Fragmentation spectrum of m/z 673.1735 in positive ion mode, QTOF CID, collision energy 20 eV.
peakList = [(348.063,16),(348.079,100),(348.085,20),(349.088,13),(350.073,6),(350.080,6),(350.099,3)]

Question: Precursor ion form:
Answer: [2M+Na]+
Question: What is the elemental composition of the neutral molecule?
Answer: C14H19N3O2S2
